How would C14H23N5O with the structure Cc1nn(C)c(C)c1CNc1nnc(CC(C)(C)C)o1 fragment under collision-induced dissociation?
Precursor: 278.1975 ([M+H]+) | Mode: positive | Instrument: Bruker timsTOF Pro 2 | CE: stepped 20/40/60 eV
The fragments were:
Peak m/z,height
109.0755,0.03
123.0922,1.00
124.0873,0.08
166.0997,0.06
278.1982,0.08
CCS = 175.5
